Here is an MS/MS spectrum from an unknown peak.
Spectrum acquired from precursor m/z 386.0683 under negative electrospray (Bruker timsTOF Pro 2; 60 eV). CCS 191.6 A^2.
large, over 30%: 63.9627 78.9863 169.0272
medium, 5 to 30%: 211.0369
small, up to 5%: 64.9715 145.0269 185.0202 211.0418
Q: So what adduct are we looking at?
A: [M-H]-
Q: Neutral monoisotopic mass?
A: 387.0752
Q: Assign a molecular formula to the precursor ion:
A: C17H15F3NO4S-
Q: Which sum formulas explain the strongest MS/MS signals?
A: 145.0269 C7H4F3-; 78.9863 CH3O2S-; 63.9627 O2S-
Q: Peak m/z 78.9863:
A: CH3O2S-
Q: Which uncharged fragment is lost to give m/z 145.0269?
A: C10H11NO4S
Q: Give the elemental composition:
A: C17H16F3NO4S
Q: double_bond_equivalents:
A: 9
Q: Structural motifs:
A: amide; benzene ring; furan; trifluoromethyl
Q: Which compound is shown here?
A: N-(3-methyl-1,1-dioxo-1lambda6-thiolan-3-yl)-5-[3-(trifluoromethyl)phenyl]furan-2-carboxamide
Q: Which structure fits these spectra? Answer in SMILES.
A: CC1(NC(=O)c2ccc(-c3cccc(C(F)(F)F)c3)o2)CCS(=O)(=O)C1
